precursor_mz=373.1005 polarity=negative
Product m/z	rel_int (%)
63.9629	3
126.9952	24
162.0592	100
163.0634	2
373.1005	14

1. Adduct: [M-H]-
2. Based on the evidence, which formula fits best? C16H23ClN2O4S
3. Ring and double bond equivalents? 6
4. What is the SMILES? CC(CNC(=O)N1CCS(=O)(=O)CCC1C)Oc1ccc(Cl)cc1
5. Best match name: N-[2-(4-chlorophenoxy)propyl]-5-methyl-1,1-dioxo-1lambda6,4-thiazepane-4-carboxamide
6. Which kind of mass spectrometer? Bruker timsTOF Pro 2
7. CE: 20/40/60 eV combined
8. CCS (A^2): 188.0
